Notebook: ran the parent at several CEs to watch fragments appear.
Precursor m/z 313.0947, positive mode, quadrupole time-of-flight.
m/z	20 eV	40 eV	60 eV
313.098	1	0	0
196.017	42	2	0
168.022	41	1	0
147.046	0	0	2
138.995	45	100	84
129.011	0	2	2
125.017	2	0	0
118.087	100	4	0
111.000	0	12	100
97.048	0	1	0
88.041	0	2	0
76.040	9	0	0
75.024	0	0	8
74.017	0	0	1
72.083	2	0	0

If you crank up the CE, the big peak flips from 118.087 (C5H12NO2+) to 111.000 (C6H4Cl+).
1. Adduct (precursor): [M+H]+
2. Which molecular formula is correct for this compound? C14H17ClN2O4
3. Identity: 2-{2-[(3-chlorophenyl)formamido]-N-(propan-2-yl)acetamido}acetic acid
4. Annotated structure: CC(C)N(CC(=O)O)C(=O)CNC(=O)c1cccc(Cl)c1
